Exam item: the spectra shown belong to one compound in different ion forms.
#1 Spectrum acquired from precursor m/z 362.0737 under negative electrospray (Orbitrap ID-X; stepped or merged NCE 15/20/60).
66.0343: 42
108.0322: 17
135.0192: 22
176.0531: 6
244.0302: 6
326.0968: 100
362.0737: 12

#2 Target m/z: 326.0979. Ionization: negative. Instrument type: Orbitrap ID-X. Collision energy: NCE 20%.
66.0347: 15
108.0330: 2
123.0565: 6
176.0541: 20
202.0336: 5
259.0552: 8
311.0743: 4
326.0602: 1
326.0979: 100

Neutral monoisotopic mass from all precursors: 327.1043 from 362.0737 as [M+Cl]-, 327.1052 from 326.0979 as [M-H]-.
1. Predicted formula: C17H17N3O2S
2. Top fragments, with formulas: from the [M+Cl]- precursor, 326.0968 C17H16N3O2S-, 176.0531 C10H10NS-, 66.0343 C4H4N-
3. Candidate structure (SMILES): COc1ccc(NC(=O)CC(c2ccsc2)n2cccc2)cn1
